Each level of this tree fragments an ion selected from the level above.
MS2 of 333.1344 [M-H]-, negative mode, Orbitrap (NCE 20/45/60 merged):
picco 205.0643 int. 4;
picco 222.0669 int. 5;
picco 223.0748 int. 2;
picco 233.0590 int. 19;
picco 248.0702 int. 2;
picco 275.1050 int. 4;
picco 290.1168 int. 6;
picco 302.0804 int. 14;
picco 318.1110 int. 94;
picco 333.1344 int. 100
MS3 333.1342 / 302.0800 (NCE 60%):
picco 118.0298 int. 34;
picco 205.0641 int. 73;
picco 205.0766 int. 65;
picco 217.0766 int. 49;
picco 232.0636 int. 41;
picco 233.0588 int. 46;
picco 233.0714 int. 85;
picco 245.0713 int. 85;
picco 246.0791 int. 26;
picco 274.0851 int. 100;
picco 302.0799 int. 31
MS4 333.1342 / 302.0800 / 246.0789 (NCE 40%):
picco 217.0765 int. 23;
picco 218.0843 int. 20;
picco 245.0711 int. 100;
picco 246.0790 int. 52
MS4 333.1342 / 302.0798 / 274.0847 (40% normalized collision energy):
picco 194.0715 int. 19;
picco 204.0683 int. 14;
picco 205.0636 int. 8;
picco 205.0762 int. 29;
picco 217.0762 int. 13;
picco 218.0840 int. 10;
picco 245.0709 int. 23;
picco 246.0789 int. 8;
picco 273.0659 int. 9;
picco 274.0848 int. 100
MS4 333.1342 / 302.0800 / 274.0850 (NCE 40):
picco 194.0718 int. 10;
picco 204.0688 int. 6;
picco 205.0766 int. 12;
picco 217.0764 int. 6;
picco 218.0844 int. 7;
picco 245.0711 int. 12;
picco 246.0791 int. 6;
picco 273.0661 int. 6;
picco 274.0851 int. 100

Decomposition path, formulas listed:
C19H17N4O2-, minus C2H7 gives C17H10N4O2-, minus CN2O gives C16H10N2O-
C19H17N4O2-, minus C2H7 gives C17H10N4O2-, minus CO gives C16H10N4O-
C19H17N4O2-, minus C2H7 gives C17H10N4O2-, minus CO gives C16H10N4O-
1. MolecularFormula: C19H18N4O2
2. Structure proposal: O=C1CC(C)C(c2ccc3nc(-c4ccc(OC)cc4)[nH]c3c2)=NN1
3. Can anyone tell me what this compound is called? pimobendan
